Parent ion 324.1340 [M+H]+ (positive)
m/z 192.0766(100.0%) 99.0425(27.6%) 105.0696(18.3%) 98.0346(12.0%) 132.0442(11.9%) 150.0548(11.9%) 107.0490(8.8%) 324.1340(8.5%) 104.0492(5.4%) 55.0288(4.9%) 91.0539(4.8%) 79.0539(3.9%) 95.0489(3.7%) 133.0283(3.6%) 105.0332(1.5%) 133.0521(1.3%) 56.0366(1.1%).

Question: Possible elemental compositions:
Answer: C18H17N3O3 (-0.8 ppm), C10H19ClFN7O2 (-1.7 ppm), C12H18N7O2P (+2.4 ppm), C12H22ClF4NO2 (-2.5 ppm), C11H17N9OS (-3.0 ppm); 21 CHNOPSFCl formulas within 5 ppm
Question: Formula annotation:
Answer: C18H17N3O3
Question: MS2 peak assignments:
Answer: 192.0766 C9H10N3O2+, 107.0490 C7H7O+, 105.0696 C8H9+, 99.0425 C3H5N3O+, 98.0346 C3H4N3O+
Question: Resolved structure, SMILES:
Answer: O=C(CCc1ccccc1)Nc1nnc(COc2ccccc2)o1
Question: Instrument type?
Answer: Orbitrap ID-X
Question: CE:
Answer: merged NCE 15/20/60
